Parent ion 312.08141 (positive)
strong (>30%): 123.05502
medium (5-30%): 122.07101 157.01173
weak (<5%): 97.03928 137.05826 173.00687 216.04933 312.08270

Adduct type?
[M+H]+
Which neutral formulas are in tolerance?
C13H14FN3O3S (+0.5 ppm), C9H17ClF3NO5 (-1.9 ppm), C10H15F2N3O4S (-3.2 ppm), C7H17Cl2F2N5O2 (+4.5 ppm); 31 CHNOPSFCl formulas within 5 ppm
Which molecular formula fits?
C13H14FN3O3S
Fragment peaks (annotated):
157.01173 C7H6FOS+; 137.05826 C6H7N3O+; 123.05502 C6H7N2O+; 122.07101 C6H8N3+
Write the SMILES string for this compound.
Cc1cc(S(=O)(=O)NCCn2ncccc2=O)ccc1F
Instrument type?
Orbitrap ID-X
Energy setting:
NCE 30
